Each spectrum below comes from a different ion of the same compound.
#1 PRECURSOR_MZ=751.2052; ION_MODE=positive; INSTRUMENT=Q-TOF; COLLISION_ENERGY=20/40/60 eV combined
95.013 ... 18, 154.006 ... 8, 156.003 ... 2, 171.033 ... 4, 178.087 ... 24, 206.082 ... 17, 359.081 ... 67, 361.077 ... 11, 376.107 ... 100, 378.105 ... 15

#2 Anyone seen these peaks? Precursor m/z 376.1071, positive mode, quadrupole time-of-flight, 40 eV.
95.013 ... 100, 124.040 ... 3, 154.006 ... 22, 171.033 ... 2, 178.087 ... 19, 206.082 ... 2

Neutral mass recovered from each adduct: 375.0990 from 751.2052 as [2M+H]+, 375.0998 from 376.1071 as [M+H]+.
Q: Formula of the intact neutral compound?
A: C18H18ClN3O4
Q: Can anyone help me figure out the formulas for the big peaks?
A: from the [M+H]+ precursor, 178.087 C10H12NO2+; 154.006 C7H5ClNO+; 124.040 C6H6NO2+; 95.013 C5H3O2+
Q: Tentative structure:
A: NC(=O)c1ccc(NC(=O)C2CCN(C(=O)c3ccoc3)CC2)cc1Cl
